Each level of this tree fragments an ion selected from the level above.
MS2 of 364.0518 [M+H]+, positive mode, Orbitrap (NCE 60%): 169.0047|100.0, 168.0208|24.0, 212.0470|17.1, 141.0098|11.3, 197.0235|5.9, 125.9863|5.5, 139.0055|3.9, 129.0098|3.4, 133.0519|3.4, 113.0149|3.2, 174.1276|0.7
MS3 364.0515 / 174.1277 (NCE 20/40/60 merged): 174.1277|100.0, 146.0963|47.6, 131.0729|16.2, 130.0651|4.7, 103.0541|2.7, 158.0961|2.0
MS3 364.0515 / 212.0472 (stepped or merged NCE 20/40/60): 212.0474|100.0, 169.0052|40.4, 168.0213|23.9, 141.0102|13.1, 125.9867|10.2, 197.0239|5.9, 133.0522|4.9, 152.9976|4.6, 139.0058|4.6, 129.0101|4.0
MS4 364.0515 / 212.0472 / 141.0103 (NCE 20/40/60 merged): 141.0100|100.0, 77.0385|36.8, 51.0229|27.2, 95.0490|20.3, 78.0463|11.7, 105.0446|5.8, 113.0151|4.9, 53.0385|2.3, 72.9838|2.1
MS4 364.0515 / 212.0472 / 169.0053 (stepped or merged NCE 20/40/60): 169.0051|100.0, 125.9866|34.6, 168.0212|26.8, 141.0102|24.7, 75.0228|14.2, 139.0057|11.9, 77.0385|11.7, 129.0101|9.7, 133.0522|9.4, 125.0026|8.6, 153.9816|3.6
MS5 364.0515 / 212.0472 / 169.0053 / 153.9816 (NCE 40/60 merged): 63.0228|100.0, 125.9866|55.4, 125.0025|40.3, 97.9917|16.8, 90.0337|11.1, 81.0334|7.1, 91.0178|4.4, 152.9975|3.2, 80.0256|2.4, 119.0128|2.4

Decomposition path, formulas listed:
C16H15ClN3O3S+, minus C6H4N2OS gives C10H11ClNO2+, minus C3H5NO gives C7H6ClO+
C16H15ClN3O3S+, minus C6H4N2OS gives C10H11ClNO2+, minus C2H5N gives C8H6ClO2+, minus CH3 gives C7H3ClO2+
Which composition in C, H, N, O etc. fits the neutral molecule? C16H14ClN3O3S
Q: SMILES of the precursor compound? COc1cc(Cl)ccc1C(=O)NCCn1cnc2ccsc2c1=O
